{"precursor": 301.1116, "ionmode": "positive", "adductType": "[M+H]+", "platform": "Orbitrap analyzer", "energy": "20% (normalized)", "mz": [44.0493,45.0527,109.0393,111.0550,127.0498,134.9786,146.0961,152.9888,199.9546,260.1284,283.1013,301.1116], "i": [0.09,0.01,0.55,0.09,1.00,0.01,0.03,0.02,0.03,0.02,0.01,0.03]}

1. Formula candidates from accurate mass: C11H21FO6S (+0.1 ppm), C15H16N4OS (-0.5 ppm), C14H18ClFN2O2 (+0.8 ppm), C17H17ClN2O (+4.6 ppm); 20 CHNOPSFCl formulas within 5 ppm
2. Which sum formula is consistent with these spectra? C15H16N4OS
3. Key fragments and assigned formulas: 111.0550 C5H7N2O+, 109.0393 C5H5N2O+
4. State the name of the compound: N-(3-cyano-6-methyl-4,5,6,7-tetrahydro-1-benzothiophen-2-yl)-1-methyl-1H-pyrazole-3-carboxamide
5. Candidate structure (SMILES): c12c(sc(NC(=O)c3ccn(C)n3)c1C#N)CC(C)CC2
